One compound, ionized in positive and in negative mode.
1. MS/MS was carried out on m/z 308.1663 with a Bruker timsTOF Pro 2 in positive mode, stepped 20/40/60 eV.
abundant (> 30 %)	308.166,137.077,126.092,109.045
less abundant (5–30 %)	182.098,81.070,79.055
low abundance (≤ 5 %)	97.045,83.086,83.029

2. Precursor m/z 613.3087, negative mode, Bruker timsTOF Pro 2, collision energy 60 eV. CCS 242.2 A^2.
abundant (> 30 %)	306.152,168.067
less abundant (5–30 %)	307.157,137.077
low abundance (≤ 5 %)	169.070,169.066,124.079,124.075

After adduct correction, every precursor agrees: 307.1590 from 308.1663 as [M+H]+; 307.1580 from 613.3087 as [2M-H]-.
Q: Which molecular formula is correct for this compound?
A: C17H22FNO3
Q: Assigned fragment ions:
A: from the [M+H]+ precursor, 182.098 C10H13FNO+; 137.077 C9H10F+; 126.092 C7H12NO+; 109.045 C7H6F+; 81.070 C6H9+
Q: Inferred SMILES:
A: CC(C)(C(=O)NC1CCC(C(=O)O)CC1)c1cccc(F)c1
Q: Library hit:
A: 4-[2-(3-fluorophenyl)-2-methylpropanamido]cyclohexane-1-carboxylic acid
